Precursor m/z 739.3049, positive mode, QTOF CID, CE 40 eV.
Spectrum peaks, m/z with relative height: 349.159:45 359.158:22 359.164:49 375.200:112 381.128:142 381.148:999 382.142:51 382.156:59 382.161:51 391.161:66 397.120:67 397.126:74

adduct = [2M+Na]+
formula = C17H22N6OS
fragments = 381.148 C17H22N6NaOS+
